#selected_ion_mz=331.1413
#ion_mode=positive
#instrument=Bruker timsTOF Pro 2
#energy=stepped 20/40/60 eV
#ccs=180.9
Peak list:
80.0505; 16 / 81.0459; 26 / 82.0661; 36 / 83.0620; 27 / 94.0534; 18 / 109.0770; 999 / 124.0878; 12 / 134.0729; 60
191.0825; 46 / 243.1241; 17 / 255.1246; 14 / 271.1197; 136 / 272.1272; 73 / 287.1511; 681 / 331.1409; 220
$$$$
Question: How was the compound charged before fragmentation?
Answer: [M+H]+
Question: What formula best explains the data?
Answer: C16H18N4O4
Question: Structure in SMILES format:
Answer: COc1ccc(-c2noc(=O)n2CCc2ccnn2C)cc1OC
